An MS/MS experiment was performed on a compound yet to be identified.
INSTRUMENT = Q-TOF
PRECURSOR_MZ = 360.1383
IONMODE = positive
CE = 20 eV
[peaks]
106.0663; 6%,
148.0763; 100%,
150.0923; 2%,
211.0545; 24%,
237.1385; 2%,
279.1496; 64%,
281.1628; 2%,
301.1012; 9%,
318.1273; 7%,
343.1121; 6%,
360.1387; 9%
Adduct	[M+H]+
Neutral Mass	359.1304
Precursor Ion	C18H22N3O3S+
Fragments	343.1121 C18H19N2O3S+; 318.1273 C16H20N3O2S+; 301.1012 C16H17N2O2S+; 279.1496 C18H19N2O+; 148.0763 C9H10NO+; 106.0663 C7H8N+
Neutral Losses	H3N (ammonia) to 343.1121, C2H2O (ketene) to 318.1273
Formula	C18H21N3O3S
Rdbe	10
Groups	amide; aniline nitrogen; sulfonamide; benzene ring
Smiles	CC(=O)Nc1cccc(CN2CCCc3ccc(S(N)(=O)=O)cc32)c1
